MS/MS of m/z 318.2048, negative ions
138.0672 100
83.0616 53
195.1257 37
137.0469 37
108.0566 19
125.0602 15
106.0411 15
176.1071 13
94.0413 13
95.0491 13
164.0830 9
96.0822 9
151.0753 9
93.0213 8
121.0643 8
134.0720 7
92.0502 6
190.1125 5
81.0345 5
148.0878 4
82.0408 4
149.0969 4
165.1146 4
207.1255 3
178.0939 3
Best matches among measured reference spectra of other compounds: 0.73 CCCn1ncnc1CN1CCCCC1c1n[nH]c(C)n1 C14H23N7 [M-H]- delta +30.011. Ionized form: [M-H]-. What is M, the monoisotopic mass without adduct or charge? 319.2121. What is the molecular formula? C15H25N7O. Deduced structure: COCc1n[nH]c(C2CCCCN2Cc2ncnn2C(C)C)n1. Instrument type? Bruker timsTOF Pro 2. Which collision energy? 60 eV. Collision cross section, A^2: 187.1.
